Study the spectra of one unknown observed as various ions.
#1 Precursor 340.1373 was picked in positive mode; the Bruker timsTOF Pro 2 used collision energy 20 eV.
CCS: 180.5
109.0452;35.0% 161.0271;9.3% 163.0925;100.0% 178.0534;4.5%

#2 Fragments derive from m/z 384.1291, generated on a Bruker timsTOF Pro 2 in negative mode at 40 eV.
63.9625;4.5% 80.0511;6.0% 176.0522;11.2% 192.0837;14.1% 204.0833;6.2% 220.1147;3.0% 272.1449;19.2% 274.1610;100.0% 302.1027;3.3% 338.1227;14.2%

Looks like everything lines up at 339.1300 from 340.1373 as [M+H]+, 339.1309 from 384.1291 as [M+HCOO]- neutral.
Give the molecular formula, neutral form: C17H22FNO3S. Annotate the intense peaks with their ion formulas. from the [M+H]+ precursor, 178.0534 C6H12NO3S+; 163.0925 C11H12F+; 161.0271 C6H9O3S+; 109.0452 C7H6F+. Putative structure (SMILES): O=C(CC1CCS(=O)(=O)C1)NC(c1ccc(F)cc1)C1CCC1.
